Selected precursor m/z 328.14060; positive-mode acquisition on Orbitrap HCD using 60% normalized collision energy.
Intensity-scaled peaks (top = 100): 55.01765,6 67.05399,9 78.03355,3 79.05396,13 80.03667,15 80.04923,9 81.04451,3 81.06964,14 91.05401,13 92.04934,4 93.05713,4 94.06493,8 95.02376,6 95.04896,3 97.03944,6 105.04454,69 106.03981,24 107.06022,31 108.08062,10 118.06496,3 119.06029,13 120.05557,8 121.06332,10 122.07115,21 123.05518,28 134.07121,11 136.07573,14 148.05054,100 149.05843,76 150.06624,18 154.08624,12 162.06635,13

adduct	[M+H]+
fragments	150.06624 C7H8N3O+; 149.05843 C7H7N3O+; 148.05054 C7H6N3O+; 123.05518 C6H7N2O+; 122.07115 C6H8N3+; 107.06022 C6H7N2+; 106.03981 C5H4N3+; 105.04454 C6H5N2+
formula	C16H17N5O3
smiles	CC1(c2cnccn2)NC(=O)N(Cc2noc3c2CCCC3)C1=O
